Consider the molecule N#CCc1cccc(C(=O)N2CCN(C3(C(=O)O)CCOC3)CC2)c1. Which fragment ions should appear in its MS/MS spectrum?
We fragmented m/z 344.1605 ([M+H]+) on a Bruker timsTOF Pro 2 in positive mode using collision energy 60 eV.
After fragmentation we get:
No.,mz,rel. int. [%]
1,89.040,32
2,116.051,100
3,144.047,47
